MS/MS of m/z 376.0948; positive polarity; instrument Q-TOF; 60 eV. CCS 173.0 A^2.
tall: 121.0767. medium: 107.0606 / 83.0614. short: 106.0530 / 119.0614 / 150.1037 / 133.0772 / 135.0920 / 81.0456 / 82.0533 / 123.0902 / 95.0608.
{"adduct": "[M+H]+", "formula": "C15H16F3N3O3S", "groups": "sulfonamide, benzene ring, imidazole, trifluoromethyl", "smiles": "O=S(=O)(NCC1CCn2ccnc2C1)c1ccccc1OC(F)(F)F"}
